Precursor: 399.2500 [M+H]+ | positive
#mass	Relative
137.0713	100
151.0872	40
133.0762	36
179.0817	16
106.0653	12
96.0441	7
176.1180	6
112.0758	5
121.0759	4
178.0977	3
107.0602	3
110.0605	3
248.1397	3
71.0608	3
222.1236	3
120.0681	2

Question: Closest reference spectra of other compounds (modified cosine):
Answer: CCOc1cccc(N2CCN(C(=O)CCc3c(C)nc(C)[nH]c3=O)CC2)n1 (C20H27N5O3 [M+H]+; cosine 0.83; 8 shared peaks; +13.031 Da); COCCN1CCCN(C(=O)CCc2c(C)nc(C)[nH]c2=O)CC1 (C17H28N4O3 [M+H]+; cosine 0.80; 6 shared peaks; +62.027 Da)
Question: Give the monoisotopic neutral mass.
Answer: 398.2430
Question: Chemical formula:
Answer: C21H30N6O2
Question: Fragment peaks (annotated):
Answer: 179.0817 C9H11N2O2+; 151.0872 C8H11N2O+; 137.0713 C7H9N2O+; 133.0762 C8H9N2+; 106.0653 C7H8N+
Question: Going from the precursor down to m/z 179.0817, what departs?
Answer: C12H20N4
Question: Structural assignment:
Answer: Cc1nc(C)c(CCC(=O)N2CCN(c3ccc(CN(C)C)cn3)CC2)c(=O)[nH]1
Question: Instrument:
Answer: Bruker timsTOF Pro 2
Question: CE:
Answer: 60 eV
Question: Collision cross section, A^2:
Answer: 188.0
